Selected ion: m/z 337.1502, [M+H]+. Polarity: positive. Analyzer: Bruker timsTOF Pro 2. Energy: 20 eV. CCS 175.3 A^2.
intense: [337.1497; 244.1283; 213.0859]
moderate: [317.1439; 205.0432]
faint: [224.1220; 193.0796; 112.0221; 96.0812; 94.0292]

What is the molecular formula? C16H21FN4OS. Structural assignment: Cc1nc(CN2CC(F)CC2CN(C)C(=O)c2cc[nH]c2)cs1.
